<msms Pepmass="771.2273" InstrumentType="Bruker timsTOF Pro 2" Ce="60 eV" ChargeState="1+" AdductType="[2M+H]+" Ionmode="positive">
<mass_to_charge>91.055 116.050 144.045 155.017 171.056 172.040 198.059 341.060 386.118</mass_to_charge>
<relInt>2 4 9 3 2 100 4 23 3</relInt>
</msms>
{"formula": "C19H19N3O4S", "rdbe": "12", "smiles": "CN(C)S(=O)(=O)c1ccccc1CNC(=O)c1cc(O)nc2ccccc12"}
